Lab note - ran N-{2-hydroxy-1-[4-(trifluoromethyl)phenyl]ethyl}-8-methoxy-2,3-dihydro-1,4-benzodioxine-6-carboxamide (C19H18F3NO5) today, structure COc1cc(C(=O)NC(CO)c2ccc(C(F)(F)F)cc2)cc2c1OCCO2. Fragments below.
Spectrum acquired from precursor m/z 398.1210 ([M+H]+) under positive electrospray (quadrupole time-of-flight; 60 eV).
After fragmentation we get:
77.0386 <15> <C6H5+>
107.0129 <81> <C6H3O2+>
109.0285 <35> <C6H5O2+>
137.0235 <93> <C7H5O3+>
151.0353 <20> <C9H5F2+>
165.0545 <100> <C9H9O3+>
167.0709 <20>
193.0497 <96> <C10H9O4+>
Ion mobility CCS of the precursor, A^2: 195.3
